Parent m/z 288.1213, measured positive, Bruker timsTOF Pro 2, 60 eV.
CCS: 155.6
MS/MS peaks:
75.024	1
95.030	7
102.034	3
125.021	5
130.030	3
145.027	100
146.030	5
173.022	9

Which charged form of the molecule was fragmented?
[M+H]+
What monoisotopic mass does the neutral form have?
287.1133
Any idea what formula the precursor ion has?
C14H17F3NO2+
Q: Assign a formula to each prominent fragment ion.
173.022 C8H4F3O+, 145.027 C7H4F3+, 102.034 C7H4N+
The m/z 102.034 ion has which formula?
C7H4N+
Single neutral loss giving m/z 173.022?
C6H13NO
Determine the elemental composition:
C14H16F3NO2
Count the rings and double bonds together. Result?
6
Which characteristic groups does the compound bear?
amide; alcohol; benzene ring; trifluoromethyl
Annotation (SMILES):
O=C(NC1CCCCC1O)c1ccccc1C(F)(F)F
